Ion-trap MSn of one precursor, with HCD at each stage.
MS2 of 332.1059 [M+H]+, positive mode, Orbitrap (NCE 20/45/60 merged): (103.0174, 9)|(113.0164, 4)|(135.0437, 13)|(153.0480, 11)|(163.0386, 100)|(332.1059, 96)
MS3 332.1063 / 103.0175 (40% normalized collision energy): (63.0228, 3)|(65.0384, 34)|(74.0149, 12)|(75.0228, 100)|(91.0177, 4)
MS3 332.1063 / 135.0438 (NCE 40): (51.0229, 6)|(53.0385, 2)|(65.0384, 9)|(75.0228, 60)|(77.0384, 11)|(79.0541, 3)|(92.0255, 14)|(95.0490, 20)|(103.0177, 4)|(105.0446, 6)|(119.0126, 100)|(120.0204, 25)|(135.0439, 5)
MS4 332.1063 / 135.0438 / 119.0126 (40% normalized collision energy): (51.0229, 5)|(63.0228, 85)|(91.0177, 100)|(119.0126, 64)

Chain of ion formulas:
C16H18N3O3S+, minus C9H15N3O2S gives C7H3O+
C16H18N3O3S+, minus C8H11N3OS gives C8H7O2+, minus CH4 gives C7H3O2+
FORMULA: C16H17N3O3S
SMILES: COC(=O)c1ccc(C(=O)NC2CCN(c3nccs3)C2)cc1
